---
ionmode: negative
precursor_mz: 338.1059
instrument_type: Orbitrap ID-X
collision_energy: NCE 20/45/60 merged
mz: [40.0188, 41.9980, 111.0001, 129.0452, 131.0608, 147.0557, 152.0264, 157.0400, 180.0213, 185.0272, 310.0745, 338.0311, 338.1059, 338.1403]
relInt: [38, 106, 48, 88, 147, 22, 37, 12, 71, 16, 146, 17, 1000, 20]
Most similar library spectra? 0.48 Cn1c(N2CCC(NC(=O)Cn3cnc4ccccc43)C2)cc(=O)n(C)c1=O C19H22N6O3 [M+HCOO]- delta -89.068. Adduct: [M-H]-. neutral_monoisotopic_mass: 339.1138. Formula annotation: C19H18ClN3O. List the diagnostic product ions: 41.9980 = cyanate. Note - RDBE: 12. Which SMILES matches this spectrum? c1ccnc2[nH]cc(CC(=O)NC3(c4ccc(Cl)cc4)CCC3)c12. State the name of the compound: N-[1-(4-chlorophenyl)cyclobutyl]-2-{1H-pyrrolo[2,3-b]pyridin-3-yl}acetamide.
